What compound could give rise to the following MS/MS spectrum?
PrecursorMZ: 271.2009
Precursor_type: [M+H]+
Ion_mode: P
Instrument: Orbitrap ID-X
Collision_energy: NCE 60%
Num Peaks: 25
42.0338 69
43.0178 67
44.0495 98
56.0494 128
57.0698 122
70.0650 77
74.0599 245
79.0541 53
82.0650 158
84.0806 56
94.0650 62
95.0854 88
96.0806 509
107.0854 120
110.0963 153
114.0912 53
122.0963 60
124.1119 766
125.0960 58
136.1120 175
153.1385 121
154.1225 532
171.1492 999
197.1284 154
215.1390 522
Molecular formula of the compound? C14H26N2O3
In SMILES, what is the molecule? CC1OCC2(CCNCC2)C1NC(=O)OC(C)(C)C
